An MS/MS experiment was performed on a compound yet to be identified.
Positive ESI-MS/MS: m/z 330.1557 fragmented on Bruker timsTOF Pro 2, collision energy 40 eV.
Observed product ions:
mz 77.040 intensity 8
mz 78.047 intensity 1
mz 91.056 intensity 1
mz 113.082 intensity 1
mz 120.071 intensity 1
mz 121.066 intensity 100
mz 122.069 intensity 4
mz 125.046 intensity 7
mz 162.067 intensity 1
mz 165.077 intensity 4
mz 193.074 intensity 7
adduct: [M+H]+
fragments: 165.077 C7H9N4O+; 125.046 C4H5N4O+; 121.066 C8H9O+; 77.040 C6H5+
diagnostic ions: 121.066 = methoxybenzyl, 77.040 = phenyl
formula: C16H19N5O3
smiles: COc1ccc(CN2CC(C(=O)Nc3nncn3C)CC2=O)cc1
